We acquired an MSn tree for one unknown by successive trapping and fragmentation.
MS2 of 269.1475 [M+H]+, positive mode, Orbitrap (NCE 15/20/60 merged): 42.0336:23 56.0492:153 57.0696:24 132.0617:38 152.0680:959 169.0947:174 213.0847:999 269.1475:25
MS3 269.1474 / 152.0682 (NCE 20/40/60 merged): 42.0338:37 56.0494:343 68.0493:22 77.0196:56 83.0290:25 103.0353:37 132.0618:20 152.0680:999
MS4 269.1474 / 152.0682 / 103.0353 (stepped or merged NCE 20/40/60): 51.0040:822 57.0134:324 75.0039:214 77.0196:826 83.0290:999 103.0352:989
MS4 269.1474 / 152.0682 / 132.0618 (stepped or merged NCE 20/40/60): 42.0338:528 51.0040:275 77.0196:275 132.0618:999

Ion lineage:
C11H20F3N2O2+, minus C5H11NO2 gives C6H9F3N+, minus CH4FN gives C5H5F2+
C11H20F3N2O2+, minus C5H11NO2 gives C6H9F3N+, minus FH gives C6H8F2N+
Determine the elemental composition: C11H19F3N2O2
SMILES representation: CC(C)(C)OC(=O)NC1CNCC(C(F)(F)F)C1
